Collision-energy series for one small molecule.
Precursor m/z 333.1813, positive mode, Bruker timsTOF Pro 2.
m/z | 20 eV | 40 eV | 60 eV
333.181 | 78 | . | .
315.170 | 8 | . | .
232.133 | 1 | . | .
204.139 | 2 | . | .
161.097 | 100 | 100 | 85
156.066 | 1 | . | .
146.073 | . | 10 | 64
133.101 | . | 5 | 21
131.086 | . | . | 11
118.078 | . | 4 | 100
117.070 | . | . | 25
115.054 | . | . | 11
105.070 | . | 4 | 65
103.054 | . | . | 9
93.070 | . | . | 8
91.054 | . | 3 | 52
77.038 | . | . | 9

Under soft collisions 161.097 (C11H13O+) leads; under hard collisions 118.078 (C9H10+) leads.
What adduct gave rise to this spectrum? [M+H-H2O]+
What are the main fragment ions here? 161.097 C11H13O+, 146.073 C10H10O+, 133.101 C10H13+, 131.086 C10H11+, 118.078 C9H10+, 117.070 C9H9+, 115.054 C9H7+
Molecular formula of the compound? C18H26N2O5
Report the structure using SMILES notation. CC(NC(=O)c1ccc(C(C)(C)C)cc1)C(=O)NC(C(=O)O)C(C)O
